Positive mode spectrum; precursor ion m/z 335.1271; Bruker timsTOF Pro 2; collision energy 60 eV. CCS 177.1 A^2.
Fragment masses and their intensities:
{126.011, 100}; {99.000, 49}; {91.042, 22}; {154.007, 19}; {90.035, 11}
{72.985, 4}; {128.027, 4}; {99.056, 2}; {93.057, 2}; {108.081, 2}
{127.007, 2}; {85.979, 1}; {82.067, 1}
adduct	[M+H]+
formula	C16H19ClN4O2
smiles	Cc1nnc(CC2CCC(NC(=O)c3cncc(Cl)c3C)C2)o1
